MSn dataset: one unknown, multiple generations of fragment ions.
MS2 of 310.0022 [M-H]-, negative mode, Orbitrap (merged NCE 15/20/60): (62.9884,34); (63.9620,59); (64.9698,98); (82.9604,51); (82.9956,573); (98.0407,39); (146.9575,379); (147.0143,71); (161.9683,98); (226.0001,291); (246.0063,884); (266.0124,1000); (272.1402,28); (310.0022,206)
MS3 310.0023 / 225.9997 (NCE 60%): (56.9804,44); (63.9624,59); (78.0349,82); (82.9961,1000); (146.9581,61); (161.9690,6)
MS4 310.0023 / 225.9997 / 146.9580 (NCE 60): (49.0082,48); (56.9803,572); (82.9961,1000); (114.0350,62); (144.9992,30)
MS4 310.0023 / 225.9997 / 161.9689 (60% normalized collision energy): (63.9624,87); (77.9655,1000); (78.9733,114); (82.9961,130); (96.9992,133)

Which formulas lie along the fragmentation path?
C10H10F2NO4S2-, minus CH2F2O2 gives C9H8NO2S2-, minus C5H5N gives C4H3O2S2-
C10H10F2NO4S2-, minus CH2F2O2 gives C9H8NO2S2-, minus C5H4 gives C4H4NO2S2-
{"formula": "C10H11F2NO4S2", "smiles": "O=C(O)C1CN(S(=O)(=O)c2ccsc2)CCC1(F)F"}
